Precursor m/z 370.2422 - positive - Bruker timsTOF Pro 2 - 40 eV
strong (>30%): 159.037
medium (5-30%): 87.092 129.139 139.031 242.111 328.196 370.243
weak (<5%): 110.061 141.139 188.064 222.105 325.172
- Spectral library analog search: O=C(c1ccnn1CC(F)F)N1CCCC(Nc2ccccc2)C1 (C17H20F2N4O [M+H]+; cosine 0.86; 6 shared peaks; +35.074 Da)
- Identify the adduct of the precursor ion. [M+H]+
- Calc. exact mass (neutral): 369.2340
- Molecular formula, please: C18H29F2N5O
- Top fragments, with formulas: 328.196 C15H24F2N5O+; 242.111 C11H14F2N3O+; 159.037 C6H5F2N2O+; 139.031 C6H4FN2O+; 129.139 C7H17N2+; 87.092 C4H11N2+
- Detected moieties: amide, tertiary amine, piperidine, piperazine, pyrazole
- Top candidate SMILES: CC(C)N1CCN(C2CCN(C(=O)c3ccnn3CC(F)F)CC2)CC1
